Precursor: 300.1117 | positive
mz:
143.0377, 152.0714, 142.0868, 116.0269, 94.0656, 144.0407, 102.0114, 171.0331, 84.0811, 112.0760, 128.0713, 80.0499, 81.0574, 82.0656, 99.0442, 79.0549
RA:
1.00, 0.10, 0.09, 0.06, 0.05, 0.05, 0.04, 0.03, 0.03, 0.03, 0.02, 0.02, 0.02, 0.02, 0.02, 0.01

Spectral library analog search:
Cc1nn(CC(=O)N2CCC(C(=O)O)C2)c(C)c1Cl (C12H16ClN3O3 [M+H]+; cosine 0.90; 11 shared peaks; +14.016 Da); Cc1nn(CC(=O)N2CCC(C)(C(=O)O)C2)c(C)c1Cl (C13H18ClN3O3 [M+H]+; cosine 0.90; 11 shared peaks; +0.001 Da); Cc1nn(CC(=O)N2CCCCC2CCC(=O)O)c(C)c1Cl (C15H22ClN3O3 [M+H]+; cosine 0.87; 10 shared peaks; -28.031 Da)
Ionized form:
[M+H]+
So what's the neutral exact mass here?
299.1037
Elemental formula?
C13H18ClN3O3
Elemental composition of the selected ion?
C13H19ClN3O3+
Identify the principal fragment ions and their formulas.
171.0331 C7H8ClN2O+, 152.0714 C8H10NO2+, 143.0377 C6H8ClN2+, 142.0868 C7H12NO2+, 94.0656 C6H8N+
Anything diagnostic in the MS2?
84.0811 = tetrahydropyridinium (piperidine type)
In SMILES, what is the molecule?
Cc1nn(CC(=O)N2CCCC(C(=O)O)C2)c(C)c1Cl
Which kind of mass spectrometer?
Bruker timsTOF Pro 2
Which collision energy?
40 eV
CCS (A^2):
165.6
